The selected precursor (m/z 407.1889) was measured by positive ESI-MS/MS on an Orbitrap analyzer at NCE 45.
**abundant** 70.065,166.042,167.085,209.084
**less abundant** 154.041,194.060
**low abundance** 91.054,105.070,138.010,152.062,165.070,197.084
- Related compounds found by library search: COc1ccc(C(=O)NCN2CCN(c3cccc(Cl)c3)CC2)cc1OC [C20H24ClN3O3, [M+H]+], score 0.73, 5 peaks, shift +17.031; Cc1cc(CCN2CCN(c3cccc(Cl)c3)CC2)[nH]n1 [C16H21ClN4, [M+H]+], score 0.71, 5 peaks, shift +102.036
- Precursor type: [M+H]+
- Formula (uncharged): C25H27ClN2O
- What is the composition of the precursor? C25H28ClN2O+
- Motif-indicating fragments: 91.054 = benzyl/tropylium
- Compound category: Benzenoids > Benzene and substituted derivatives > Diphenylmethanes
- Predicted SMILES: OC(CN1CCN(c2cccc(Cl)c2)CC1)C(c1ccccc1)c1ccccc1
